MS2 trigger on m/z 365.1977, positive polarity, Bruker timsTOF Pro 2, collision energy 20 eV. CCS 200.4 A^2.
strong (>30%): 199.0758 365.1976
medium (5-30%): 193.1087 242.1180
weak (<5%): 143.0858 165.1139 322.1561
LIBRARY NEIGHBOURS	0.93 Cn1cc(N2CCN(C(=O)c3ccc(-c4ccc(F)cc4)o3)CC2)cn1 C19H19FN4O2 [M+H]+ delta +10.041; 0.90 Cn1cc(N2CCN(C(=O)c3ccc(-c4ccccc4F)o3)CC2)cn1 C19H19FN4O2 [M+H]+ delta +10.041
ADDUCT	[M+H]+
FORMULA	C21H24N4O2
PRECURSOR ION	C21H25N4O2+
FRAGMENTS	242.1180 C15H16NO2+; 199.0758 C13H11O2+; 193.1087 C9H13N4O+
RDBE	12
GROUPS	amide, benzene ring, piperazine, furan, pyrazole
SMILES	n1(C)cc(N2CCN(C(=O)c3ccc(-c4ccc(CC)cc4)o3)CC2)cn1
NAME	1-[5-(4-ethylphenyl)furan-2-carbonyl]-4-(1-methyl-1H-pyrazol-4-yl)piperazine
